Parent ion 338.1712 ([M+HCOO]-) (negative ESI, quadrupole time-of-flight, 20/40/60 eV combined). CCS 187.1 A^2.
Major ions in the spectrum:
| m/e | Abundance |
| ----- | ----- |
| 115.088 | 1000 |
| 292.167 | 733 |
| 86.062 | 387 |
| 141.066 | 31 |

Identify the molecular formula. C15H23N3O3
Q: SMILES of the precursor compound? CC(C)(CNC(=O)NCc1ccc(COC)cc1)C(N)=O
